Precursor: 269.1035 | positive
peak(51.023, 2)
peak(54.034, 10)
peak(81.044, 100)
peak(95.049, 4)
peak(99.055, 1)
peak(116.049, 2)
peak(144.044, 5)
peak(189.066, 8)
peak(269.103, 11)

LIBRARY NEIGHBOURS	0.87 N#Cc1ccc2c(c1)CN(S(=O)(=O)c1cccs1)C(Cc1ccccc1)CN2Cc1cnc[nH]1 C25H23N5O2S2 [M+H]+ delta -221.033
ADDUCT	[M+H]+
NEUTRAL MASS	268.0960
FORMULA	C14H12N4O2
SMILES	O=C(NCc1cnc[nH]1)c1cc(-c2ccccc2)no1
INSTRUMENT	Orbitrap ID-X, MSn scans merged into one pseudo-MS2
COLLISION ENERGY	stepped or merged NCE 20/30/40/60
